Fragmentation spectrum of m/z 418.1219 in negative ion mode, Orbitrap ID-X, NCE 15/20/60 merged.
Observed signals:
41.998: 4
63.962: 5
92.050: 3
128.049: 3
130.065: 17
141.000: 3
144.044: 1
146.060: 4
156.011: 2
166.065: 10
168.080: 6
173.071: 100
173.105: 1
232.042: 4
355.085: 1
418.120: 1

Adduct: [M-H]-
Formula: C23H21N3O3S
Smiles: O=C(Cc1c[nH]c2ccccc12)NCC(c1cccnc1)S(=O)(=O)c1ccccc1
